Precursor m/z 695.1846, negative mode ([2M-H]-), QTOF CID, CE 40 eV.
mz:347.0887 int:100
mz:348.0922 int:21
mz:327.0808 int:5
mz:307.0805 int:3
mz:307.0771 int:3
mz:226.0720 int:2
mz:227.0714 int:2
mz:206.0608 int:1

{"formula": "C14H18F2N2O4S", "smiles": "CC(O)CNS(=O)(=O)c1ccc(C(=O)N2CC(F)C(F)C2)cc1"}
